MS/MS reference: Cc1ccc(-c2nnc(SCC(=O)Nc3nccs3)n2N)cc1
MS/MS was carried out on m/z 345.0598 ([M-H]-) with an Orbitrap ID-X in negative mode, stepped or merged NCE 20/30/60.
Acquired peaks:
57.9752: I = 0.190 = CNS-
99.0017: I = 0.091 = C3H3N2S-
189.0359: I = 0.127
190.0437: I = 0.118 = C9H8N3S-
199.0619: I = 0.098
205.0546: I = 0.082 = C9H9N4S-
245.0494: I = 1.000 = C11H9N4OS-
345.0592: I = 0.057 = C14H13N6OS2-
